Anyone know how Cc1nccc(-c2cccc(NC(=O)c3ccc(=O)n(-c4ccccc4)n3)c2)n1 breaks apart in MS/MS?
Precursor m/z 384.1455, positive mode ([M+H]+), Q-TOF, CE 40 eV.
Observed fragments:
77.0389 100 C6H5+
105.0454 57
115.0550 82
143.0613 6 C9H7N2+
144.0449 4
158.0842 2
169.0762 3 C11H9N2+
171.0560 30 C10H7N2O+
185.0952 5
199.0509 91 C11H7N2O2+
212.0823 70 C12H10N3O+
366.1366 4 C22H16N5O+
384.1437 4 C22H18N5O2+
Ion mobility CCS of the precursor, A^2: 207.3
